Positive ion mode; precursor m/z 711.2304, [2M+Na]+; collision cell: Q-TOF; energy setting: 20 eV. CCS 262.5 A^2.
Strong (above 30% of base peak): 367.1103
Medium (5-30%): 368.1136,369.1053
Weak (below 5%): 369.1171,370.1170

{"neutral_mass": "344.1206", "formula": "C15H21FN2O4S", "rdbe": "6"}
